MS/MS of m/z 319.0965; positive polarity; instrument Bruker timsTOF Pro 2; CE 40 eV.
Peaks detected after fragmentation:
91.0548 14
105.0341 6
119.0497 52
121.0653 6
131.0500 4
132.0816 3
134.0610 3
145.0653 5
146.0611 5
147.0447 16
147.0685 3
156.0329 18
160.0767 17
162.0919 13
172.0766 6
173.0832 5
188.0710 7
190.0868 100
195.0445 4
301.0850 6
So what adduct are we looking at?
[M+H]+
Monoisotopic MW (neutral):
318.0884
Informative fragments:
91.0548 = benzyl/tropylium
Elemental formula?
C15H15ClN4O2
Compound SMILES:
O=C1COc2ccccc2CN1CCNc1ncc(Cl)cn1
